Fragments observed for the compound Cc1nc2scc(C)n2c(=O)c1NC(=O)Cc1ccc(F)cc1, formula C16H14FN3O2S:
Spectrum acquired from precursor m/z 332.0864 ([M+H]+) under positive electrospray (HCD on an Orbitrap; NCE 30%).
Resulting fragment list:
109.0447:21;
123.0915:3;
125.0151:3;
151.0323:12;
153.0479:19;
168.0589:2;
196.0538:100;
286.0810:4;
288.0964:4;
314.0755:53;
332.0858:17
